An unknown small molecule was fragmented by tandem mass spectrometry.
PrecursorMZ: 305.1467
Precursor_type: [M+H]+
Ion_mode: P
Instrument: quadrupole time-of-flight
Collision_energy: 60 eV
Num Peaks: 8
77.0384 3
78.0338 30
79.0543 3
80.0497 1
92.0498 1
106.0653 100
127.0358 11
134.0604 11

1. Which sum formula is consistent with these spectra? C17H18F2N2O
2. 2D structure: CC(CNC(=O)CCc1ccccn1)c1ccc(F)c(F)c1
